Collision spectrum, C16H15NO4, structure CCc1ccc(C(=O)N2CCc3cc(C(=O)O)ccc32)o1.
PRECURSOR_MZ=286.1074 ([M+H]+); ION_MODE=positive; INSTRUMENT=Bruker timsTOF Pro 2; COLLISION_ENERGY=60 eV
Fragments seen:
123.045 999 C7H7O2+
128.050 208 C9H6N+
108.021 137 C6H4O2+
101.039 97 C8H5+
91.055 89 C7H7+
118.066 75 C8H8N+
117.058 61 C8H7N+
80.027 58 C5H4O+
67.055 57 C5H7+
65.039 49 C5H5+
116.050 42 C8H6N+
77.039 41 C6H5+
172.040 31 C10H6NO2+
89.039 23 C7H5+
CCS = 167.6
